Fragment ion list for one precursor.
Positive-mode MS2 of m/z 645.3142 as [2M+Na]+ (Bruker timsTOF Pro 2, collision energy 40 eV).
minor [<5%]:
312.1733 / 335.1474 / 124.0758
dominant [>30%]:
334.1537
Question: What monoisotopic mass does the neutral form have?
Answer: 311.1634
Question: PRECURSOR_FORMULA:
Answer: C36H42N6NaO4+
Question: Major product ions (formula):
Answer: 334.1537 C18H21N3NaO2+
Question: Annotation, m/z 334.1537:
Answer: C18H21N3NaO2+
Question: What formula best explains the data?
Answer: C18H21N3O2
Question: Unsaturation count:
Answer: 10
Question: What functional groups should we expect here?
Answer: urea; benzene ring; pyridine
Question: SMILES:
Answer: O=C(NCC1CCCO1)NC(c1ccccc1)c1ccncc1
